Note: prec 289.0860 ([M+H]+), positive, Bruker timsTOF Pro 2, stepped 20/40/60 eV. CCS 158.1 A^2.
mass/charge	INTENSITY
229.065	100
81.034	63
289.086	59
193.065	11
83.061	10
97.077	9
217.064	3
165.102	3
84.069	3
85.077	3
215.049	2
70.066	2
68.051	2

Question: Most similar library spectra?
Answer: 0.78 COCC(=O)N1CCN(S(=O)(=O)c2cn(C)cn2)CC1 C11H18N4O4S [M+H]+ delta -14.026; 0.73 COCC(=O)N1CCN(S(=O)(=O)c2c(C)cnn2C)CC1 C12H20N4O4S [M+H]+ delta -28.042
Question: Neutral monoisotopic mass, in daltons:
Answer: 288.0780
Question: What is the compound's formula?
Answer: C11H16N2O5S
Question: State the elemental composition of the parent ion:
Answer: C11H17N2O5S+
Question: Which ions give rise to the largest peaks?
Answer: 229.065 C9H13N2O3S+; 193.065 C6H13N2O3S+; 81.034 C5H5O+
Question: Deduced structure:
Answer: COCC(=O)N1CCN(S(=O)(=O)c2ccco2)CC1
